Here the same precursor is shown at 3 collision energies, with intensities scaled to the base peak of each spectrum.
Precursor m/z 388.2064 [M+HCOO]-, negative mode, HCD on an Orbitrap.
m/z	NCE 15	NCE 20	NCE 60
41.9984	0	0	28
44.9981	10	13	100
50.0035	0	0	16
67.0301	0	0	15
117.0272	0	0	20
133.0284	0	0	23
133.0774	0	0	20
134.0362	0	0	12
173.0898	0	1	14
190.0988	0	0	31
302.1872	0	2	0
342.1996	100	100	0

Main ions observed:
342.1996 C17H26F2N3O2-; 190.0988 C10H12N3O-; 173.0898 C8H11F2N2-; 133.0774 C8H9N2-; 117.0272 C4H3F2N2-; 41.9984 CNO-
Deduce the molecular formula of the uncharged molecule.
C17H27F2N3O2
Connectivity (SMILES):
CC(C)Cn1ncc(C(=O)NCC2(O)CCCCCC2)c1C(F)F
